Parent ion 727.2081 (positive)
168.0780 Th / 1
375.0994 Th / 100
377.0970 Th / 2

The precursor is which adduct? [2M+Na]+. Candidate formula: C19H17ClN4O. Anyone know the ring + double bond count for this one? 13. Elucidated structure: O=C(c1cn(-c2cccc(Cl)c2)nn1)N1CCC(c2ccccc2)C1. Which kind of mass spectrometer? Bruker timsTOF Pro 2. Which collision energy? 60 eV. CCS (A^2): 289.1.
